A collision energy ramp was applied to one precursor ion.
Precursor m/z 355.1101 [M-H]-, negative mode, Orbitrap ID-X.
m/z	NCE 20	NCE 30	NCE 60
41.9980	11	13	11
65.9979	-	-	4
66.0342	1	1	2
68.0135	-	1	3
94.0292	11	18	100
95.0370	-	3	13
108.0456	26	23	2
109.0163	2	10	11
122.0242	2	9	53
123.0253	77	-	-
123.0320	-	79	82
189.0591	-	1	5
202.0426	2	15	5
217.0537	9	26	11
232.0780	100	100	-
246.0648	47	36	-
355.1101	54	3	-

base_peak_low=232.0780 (C13H11FNO2-); base_peak_high=94.0292 (C5H4NO-)
Q: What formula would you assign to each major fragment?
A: 246.0648 C12H10N2O4-; 232.0780 C13H11FNO2-; 123.0320 C6H5NO2-; 123.0253 C7H4FO-; 122.0242 C6H4NO2-; 108.0456 C6H6NO-; 95.0370 C5H5NO-; 94.0292 C5H4NO-
Q: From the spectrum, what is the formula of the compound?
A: C19H17FN2O4
Q: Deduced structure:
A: Cn1cc(OCc2ccc(F)cc2)c(=O)cc1C(=O)NCc1ccco1
